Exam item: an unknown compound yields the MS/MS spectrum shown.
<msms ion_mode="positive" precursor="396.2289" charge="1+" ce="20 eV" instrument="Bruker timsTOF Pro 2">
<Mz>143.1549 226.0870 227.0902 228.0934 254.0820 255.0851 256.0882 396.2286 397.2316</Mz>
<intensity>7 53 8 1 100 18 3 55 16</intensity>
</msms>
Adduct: [M+H]+
Neutral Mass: 395.2209
Formula: C23H29N3O3
Groups: amide; tertiary amine; benzene ring; pyrrolidine; furan
Smiles: O=C(C1Cc2ccccc2CN1C(=O)c1ccco1)N1CCC(N(CC)CC)C1
Name: N,N-diethyl-1-[2-(furan-2-carbonyl)-1,2,3,4-tetrahydroisoquinoline-3-carbonyl]pyrrolidin-3-amine
